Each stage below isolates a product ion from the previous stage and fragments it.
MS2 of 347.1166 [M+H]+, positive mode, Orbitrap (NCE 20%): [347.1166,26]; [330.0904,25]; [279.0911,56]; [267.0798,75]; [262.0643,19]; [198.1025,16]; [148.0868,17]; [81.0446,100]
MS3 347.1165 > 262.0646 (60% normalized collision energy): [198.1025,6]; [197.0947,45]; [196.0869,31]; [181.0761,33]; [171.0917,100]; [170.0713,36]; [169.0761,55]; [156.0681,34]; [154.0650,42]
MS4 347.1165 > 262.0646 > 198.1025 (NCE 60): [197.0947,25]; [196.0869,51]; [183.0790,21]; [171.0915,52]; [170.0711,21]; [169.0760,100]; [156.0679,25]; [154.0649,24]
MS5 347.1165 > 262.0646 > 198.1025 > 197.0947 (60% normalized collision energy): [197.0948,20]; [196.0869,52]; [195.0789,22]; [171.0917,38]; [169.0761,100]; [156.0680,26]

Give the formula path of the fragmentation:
C16H19N4O3S+ -(C4H7NO)-> C12H12N3O2S+
- What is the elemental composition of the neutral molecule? C16H18N4O3S
- Assigned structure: O=S(=O)(NCc1ccn[nH]1)c1ccc2c(c1)N(C(=O)C1CC1)CC2
